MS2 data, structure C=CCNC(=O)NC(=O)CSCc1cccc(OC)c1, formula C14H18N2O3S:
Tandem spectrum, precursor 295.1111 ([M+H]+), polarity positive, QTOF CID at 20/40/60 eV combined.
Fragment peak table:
strong (>30%): 121.0656 [C8H9O+]
medium (5-30%): 91.0552 [C7H7+] 167.0535 [C9H11OS+] 195.0480 [C10H11O2S+]
weak (<5%): 77.0399 [C6H5+] 78.0475 [C6H6+] 106.0421 [C7H6O+] 212.0753 [C10H14NO2S+]
CCS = 159.7
